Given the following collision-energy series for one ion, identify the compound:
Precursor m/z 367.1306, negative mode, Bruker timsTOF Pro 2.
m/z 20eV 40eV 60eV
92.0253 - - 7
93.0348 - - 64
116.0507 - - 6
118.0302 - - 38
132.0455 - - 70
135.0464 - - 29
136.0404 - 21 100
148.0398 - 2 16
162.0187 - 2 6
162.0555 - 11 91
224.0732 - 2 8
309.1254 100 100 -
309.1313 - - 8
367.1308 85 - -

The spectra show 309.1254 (C18H17N2O3-) as the strongest signal at low energy, with 136.0404 (C7H6NO2-) taking its place at high energy.
Q: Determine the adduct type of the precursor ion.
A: [M-H]-
Q: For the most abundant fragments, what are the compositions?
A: 309.1254 C18H17N2O3-; 162.0555 C9H8NO2-; 148.0398 C8H6NO2-; 136.0404 C7H6NO2-; 132.0455 C8H6NO-; 118.0302 C7H4NO-; 93.0348 C6H5O-
Q: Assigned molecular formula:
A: C20H20N2O5
Q: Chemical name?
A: 2-[3-(5-oxo-7-phenyl-1,4-diazepane-1-carbonyl)phenoxy]acetic acid
Q: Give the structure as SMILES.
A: O=C(O)COc1cccc(C(=O)N2CCNC(=O)CC2c2ccccc2)c1
